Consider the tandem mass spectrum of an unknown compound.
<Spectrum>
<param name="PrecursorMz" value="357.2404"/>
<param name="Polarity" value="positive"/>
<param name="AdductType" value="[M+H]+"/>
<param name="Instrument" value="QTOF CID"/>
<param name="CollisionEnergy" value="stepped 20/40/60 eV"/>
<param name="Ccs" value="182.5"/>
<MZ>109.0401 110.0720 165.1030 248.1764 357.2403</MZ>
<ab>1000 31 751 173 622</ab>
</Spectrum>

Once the [M+H]+ adduct is accounted for, M = 357.2404 - 1.0073 = 356.2331 Da.
Mass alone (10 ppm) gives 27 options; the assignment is C19H28N6O, error +1.9 ppm, RDBE 9.
Given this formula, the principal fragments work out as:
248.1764 C14H22N3O+, loss of C5H7N3
165.1030 C9H13N2O+, loss of C10H16N4
110.0720 C5H8N3+, loss of C14H21N3O
109.0401 C5H5N2O+, loss of C14H24N4
Substructure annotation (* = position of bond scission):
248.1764 *C1CCN(C(=O)c2cc(C)n(C(C)CC)n2)CC1
165.1030 *C(=O)c1cc(C)n(C(C)CC)n1
110.0720 *N(C)c1cccnn1
109.0401 *C(=O)c1cc(C)n(*)n1
Our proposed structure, C(C)(CC)n1nc(C(=O)N2CCC(N(C)c3cccnn3)CC2)cc1C, matches the formula C19H28N6O.
